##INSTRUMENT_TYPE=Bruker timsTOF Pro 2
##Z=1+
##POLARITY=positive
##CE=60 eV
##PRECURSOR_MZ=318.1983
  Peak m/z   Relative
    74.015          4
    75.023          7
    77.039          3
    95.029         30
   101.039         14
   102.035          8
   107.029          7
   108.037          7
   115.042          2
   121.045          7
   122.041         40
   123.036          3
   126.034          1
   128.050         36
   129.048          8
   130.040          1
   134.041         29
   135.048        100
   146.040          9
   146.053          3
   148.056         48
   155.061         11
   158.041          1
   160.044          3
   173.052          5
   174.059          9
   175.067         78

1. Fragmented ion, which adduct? [M+H]+
2. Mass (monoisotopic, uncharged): 317.1903
3. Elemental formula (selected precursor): C18H25FN3O+
4. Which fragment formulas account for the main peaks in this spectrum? 175.067 C10H8FN2+, 128.050 C9H6N+, 95.029 C6H4F+
5. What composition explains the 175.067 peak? C10H8FN2+
6. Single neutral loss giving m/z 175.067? C8H17NO
7. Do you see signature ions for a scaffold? 77.039 = phenyl
8. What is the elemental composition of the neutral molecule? C18H24FN3O
9. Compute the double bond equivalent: 8
10. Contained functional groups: tertiary amine; benzene ring; pyrazole; aryl fluoride
11. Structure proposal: CC(C)N(Cc1ccn(-c2ccccc2F)n1)C1CCOCC1
